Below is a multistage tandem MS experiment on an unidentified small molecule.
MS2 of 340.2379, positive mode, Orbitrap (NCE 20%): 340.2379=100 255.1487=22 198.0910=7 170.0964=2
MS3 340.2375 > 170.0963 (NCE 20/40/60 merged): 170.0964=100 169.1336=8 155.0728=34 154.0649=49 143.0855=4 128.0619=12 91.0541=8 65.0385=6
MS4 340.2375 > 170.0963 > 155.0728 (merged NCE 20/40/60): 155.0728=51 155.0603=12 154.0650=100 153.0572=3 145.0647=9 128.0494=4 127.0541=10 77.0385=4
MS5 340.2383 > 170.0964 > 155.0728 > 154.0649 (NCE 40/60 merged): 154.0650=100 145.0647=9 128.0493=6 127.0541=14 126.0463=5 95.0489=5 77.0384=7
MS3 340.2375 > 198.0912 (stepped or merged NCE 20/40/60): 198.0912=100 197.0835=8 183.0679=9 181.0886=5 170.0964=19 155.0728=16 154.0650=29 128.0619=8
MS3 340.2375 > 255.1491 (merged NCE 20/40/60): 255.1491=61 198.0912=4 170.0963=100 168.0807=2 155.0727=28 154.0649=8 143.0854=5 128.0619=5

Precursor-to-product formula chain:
C21H30N3O+ -(C9H18N2O)-> C12H12N+ -(CH3)-> C11H9N+ -(H)-> C11H8N+
C21H30N3O+ -(C8H18N2)-> C13H12NO+
C21H30N3O+ -(C5H11N)-> C16H19N2O+
ADDUCT	[M+H]+
FORMULA	C21H29N3O
SMILES	C1CCCCN1CCCNC(=O)Cc1cccn1-c1ccc(C)cc1
NAME	2-[1-(4-METHYLPHENYL)-1H-PYRROL-2-YL]-N-[3-(PIPERIDIN-1-YL)PROPYL]ACETAMIDE
